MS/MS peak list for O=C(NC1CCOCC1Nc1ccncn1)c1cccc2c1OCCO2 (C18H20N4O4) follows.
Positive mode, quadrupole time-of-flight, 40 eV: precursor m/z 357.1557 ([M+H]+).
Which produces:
mass = { 83.0497, 96.0561, 107.0131, 108.0561, 150.0665, 163.0395, 178.0979 };
height = { 3, 6, 3, 5, 4, 100, 18 };
ion = ["C5H7O+", "C4H6N3+", "C6H3O2+", "C5H6N3+", "C7H8N3O+", "C9H7O3+", "C9H12N3O+"]
Collision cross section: 188.8
